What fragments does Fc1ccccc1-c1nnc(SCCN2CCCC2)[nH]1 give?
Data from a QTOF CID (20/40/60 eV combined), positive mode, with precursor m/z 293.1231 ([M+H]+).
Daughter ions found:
• 98.097=589 [C6H12N+]
• 102.035=64
• 121.033=31
• 122.041=287
• 164.063=39 [C8H7FN3+]
• 196.035=42 [C8H7FN3S+]
• 222.050=1000 [C10H9FN3S+]
• 293.124=620 [C14H18FN4S+]
CCS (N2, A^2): 161.8
